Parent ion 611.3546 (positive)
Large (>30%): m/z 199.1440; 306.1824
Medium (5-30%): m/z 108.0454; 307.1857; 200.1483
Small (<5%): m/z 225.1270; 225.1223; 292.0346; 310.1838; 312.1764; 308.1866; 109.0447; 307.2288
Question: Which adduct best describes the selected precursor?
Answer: [2M+H]+
Question: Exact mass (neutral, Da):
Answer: 305.1739
Question: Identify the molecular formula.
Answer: C16H23N3O3
Question: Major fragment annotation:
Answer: 306.1824 C16H24N3O3+; 199.1440 C10H19N2O2+; 108.0454 C6H6NO+
Question: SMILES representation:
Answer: Cc1[nH]ccc1C(=O)N1CCC(C2CCC(C(N)=O)O2)CC1
Question: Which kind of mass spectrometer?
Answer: Bruker timsTOF Pro 2
Question: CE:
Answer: 40 eV
Question: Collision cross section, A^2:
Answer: 237.2
